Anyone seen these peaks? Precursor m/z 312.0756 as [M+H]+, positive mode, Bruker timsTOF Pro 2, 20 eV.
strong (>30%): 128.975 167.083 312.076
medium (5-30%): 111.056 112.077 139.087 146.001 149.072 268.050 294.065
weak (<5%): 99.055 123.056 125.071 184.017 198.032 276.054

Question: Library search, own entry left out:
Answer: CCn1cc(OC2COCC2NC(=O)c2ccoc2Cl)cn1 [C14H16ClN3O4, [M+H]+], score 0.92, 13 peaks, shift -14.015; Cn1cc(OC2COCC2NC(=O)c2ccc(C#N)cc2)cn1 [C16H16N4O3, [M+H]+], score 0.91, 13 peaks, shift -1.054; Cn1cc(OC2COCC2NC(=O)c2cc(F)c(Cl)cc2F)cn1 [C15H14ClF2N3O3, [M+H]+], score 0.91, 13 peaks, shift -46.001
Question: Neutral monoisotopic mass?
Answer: 311.0673
Question: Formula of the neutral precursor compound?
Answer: C13H14ClN3O4
Question: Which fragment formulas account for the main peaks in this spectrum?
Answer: 294.065 C13H13ClN3O3+; 268.050 C11H11ClN3O3+; 167.083 C8H11N2O2+; 149.072 C8H9N2O+; 146.001 C5H5ClNO2+; 139.087 C7H11N2O+; 128.975 C5H2ClO2+; 111.056 C5H7N2O+
Question: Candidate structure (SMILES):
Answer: c1(C(=O)NC2COCC2Oc2cnn(C)c2)ccoc1Cl
